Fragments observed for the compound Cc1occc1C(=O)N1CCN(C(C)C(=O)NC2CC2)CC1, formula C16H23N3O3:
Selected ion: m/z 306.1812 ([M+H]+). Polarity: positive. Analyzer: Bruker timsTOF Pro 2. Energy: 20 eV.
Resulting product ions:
# LARGE [above 30% of base peak]
102.104,113.105,221.130 [C12H17N2O2+]
# MEDIUM [5-30%]
154.174
